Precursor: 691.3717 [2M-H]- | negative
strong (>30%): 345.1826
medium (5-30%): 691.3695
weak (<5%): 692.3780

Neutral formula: C19H26N2O4. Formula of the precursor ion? C38H51N4O8-. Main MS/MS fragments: 345.1826 C19H25N2O4-. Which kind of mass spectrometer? Bruker timsTOF Pro 2. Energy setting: 20 eV. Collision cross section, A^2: 252.5.
